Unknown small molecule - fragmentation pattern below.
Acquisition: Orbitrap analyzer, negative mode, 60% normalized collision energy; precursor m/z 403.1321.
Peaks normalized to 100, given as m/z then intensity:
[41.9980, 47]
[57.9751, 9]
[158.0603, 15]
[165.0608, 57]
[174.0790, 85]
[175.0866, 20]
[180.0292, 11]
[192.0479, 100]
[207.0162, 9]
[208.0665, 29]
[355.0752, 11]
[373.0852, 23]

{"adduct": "[M-H]-", "formula": "C20H24N2O5S", "smiles": "C1CCCCc2sc(NC(=O)c3cc(OC)c(OC)c(OC)c3)c(C(N)=O)c21"}
